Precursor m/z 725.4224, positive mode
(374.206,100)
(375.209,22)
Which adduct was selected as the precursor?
[2M+Na]+
Deduce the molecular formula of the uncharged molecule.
C18H29N3O4
Peak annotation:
374.206 C18H29N3NaO4+
Which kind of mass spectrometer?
Bruker timsTOF Pro 2
Collision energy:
40 eV
Collision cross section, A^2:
267.3
